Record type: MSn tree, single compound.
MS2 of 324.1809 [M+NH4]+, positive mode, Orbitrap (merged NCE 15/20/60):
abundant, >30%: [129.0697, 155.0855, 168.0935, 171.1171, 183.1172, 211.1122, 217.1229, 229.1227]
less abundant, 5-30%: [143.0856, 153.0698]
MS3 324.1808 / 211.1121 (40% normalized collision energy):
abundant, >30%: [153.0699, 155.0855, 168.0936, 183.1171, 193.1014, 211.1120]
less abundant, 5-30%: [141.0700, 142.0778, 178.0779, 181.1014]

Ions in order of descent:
C17H26NO5+, minus C2H11NO4 gives C15H15O+
Predicted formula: C17H22O5. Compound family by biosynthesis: Terpenoids > Sesquiterpenoids > Germacrane sesquiterpenoids. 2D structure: C=C1C(=O)OC2C=C(COC(C)=O)CCC=C(CO)CCC12. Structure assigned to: Perymeniolide. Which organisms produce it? Perymenium mendezii, Dicoma tomentosa, Dicoma schinzii, Dicoma capensis.
